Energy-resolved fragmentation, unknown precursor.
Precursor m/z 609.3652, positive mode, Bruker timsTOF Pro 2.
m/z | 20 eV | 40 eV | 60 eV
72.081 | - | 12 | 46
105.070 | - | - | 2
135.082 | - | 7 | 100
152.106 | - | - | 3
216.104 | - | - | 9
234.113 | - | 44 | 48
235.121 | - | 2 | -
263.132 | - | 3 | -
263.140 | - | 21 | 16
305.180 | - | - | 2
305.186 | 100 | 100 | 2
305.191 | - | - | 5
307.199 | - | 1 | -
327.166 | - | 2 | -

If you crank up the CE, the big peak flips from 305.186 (C17H25N2O3+) to 135.082 (C9H11O+).
- What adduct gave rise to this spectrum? [2M+H]+
- Which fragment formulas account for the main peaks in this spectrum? 305.186 C17H25N2O3+; 263.140 C14H19N2O3+; 234.113 C13H16NO3+; 135.082 C9H11O+; 72.081 C4H10N+
- What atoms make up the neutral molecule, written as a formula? C17H24N2O3
- Report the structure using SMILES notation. O(C)c1ccccc1CCNC(=O)C1CC(=O)N(C(C)C)C1
